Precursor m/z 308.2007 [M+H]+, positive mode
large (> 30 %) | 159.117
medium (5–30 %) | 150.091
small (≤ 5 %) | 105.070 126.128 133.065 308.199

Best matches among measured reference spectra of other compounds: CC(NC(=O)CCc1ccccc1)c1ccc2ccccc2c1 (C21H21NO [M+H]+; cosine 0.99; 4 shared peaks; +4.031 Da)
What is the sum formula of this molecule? C21H25NO
Major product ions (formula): 159.117 C12H15+, 150.091 C9H12NO+
Deduced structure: CC(NC(=O)CCc1ccccc1)c1ccc2c(c1)CCCC2
Instrument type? Orbitrap ID-X
Collision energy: 20% (normalized)
